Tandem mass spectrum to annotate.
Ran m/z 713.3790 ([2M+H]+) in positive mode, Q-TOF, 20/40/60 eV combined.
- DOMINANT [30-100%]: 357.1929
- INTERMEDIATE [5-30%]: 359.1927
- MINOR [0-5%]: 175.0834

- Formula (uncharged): C19H24N4O3
- 2D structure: N1(C(=O)c2ccncc2)CCC(N2C(=O)NC3(CCCCCC3)C2=O)C1
